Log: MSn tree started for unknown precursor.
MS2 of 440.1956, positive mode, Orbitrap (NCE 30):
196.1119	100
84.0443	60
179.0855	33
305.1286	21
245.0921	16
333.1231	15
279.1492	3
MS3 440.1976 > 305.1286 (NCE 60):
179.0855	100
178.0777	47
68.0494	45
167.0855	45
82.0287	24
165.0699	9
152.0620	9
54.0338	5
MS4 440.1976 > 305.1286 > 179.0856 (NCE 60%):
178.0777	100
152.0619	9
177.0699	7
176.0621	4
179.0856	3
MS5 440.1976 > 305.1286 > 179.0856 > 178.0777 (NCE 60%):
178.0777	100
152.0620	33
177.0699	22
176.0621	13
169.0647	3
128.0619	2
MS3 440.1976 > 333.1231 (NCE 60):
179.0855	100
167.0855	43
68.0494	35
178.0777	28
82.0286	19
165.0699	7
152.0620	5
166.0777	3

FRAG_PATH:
C27H26N3O3+ -(C8H9NO)-> C19H17N2O2+ -(C5H6N2O2)-> C14H11+ -(H)-> C14H10+
C27H26N3O3+ -(C7H9N)-> C20H17N2O3+
adduct: [M+H]+
formula: C27H25N3O3
smiles: Cc1cccc(N2C(=O)NC(CCC(=O)N3Cc4ccccc4-c4ccccc4C3)C2=O)c1
